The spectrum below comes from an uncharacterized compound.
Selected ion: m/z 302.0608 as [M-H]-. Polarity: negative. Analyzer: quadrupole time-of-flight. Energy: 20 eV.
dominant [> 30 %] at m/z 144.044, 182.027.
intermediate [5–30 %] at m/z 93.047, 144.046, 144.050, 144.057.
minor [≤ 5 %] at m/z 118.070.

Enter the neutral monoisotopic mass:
303.0678
Assign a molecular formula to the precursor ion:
C14H12N3O3S-
Interpreted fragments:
182.027 C8H8NO2S-; 144.057 C8H6N3-; 144.046 C9H6NO-; 93.047 C5H5N2-
Which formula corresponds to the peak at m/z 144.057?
C8H6N3-
Molecular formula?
C14H13N3O3S
How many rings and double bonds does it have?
10
Structure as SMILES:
O=C(Nc1ccncc1)NC1CS(=O)(=O)c2ccccc21
